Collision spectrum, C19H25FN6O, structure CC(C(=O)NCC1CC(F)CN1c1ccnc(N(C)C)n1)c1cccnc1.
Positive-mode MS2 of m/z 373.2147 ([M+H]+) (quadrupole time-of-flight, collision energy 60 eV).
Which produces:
78.034,0.16 "C5H4N+";106.066,1.00 "C7H8N+";122.072,0.48 "C6H8N3+";164.106,0.13;189.113,0.15 "C10H13N4+";203.129,0.45 "C11H15N4+";223.136,0.25 "C11H16FN4+"
Collision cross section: 178.3
